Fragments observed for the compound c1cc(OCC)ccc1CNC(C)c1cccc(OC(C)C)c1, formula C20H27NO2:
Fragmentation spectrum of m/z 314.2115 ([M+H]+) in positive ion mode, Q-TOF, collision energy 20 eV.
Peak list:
major [30-100%]: 135.0810
moderate [5-30%]: 163.1124 / 107.0496
